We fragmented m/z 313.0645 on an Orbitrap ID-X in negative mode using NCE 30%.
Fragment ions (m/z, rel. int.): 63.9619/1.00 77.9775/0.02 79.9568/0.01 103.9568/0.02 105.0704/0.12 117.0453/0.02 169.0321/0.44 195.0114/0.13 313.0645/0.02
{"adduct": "[M-H]-", "formula": "C16H14N2O3S", "groups": "amide; nitrile; benzene ring", "smiles": "N#Cc1ccc(NC(=O)CS(=O)(=O)Cc2ccccc2)cc1"}
